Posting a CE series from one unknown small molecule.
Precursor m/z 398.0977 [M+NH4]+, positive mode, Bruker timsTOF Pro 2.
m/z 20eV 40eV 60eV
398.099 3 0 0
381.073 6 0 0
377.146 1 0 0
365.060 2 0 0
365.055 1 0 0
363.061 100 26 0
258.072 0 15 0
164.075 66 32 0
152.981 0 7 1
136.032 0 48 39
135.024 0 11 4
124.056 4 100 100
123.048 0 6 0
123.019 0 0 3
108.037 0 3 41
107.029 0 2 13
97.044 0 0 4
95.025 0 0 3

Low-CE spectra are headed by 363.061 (C17H13F2N2O3S+); high-CE spectra are headed by 124.056 (C7H7FN+).
Q: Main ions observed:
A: 363.061 C17H13F2N2O3S+, 135.024 C8H4FO+, 124.056 C7H7FN+, 107.029 C7H4F+
Q: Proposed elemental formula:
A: C17H14F2N2O4S
Q: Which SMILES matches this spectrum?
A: C(=O)(O)c1cc(F)c(C)c(S(=O)(=O)N(CCC#N)c2ccc(F)cc2)c1
Q: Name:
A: 3-[(2-cyanoethyl)(4-fluorophenyl)sulfamoyl]-5-fluoro-4-methylbenzoic acid
